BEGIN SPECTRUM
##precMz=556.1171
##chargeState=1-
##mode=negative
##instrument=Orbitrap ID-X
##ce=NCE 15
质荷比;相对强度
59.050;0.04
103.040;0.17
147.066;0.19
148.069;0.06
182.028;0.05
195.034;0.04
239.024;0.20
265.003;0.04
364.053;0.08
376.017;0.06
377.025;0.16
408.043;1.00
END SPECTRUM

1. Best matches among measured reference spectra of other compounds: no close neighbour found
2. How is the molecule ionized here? [M-H]-
3. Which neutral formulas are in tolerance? C27H21Cl2N9O (-0.4 ppm), C18H31ClF2NO12P (+0.6 ppm), C21H27N5O9S2 (-1.2 ppm), C25H25ClFN7OS2 (+1.7 ppm); 319 CHNOPSFCl formulas within 5 ppm
4. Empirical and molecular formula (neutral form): C21H27N5O9S2
5. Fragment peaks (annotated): 182.028 C8H8NO2S-, 147.066 C6H11O4-, 103.040 C4H7O3-, 59.050 C3H7O-
6. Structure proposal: COCC1=C(C(=O)OC(C)OC(=O)OC(C)C)N2C(=O)C(NC(=O)C(=NOC)c3csc(N)n3)C2SC1
7. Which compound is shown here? cefpodoxime proxetil
